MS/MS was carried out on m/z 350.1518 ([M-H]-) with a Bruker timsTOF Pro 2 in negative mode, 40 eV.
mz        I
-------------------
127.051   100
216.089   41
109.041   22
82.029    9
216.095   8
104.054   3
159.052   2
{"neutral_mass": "351.1583", "formula": "C20H21N3O3", "smiles": "C(Cc1ccccc1)(NC(=O)CN1C(=O)CCNC1=O)c1ccccc1"}
